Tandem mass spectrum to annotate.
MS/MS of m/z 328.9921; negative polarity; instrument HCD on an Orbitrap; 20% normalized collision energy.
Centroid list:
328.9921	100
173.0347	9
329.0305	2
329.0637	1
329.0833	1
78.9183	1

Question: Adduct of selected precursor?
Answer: [M-H]-
Question: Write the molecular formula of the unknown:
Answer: C15H11BrN2O2
Question: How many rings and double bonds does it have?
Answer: 11
Question: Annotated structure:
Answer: O=C1Cc2cc(NC(=O)c3ccc(Br)cc3)ccc2N1
